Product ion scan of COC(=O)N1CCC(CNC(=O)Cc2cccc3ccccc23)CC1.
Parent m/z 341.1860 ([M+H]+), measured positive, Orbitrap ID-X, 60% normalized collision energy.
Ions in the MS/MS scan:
s over 30%: [141.070 [C11H9+]]
m 5 to 30%: [98.096 [C6H12N+]; 141.102 [C7H13N2O+]; 156.102 [C8H14NO2+]]
w up to 5%: [81.070 [C6H9+]; 153.070 [C12H9+]]
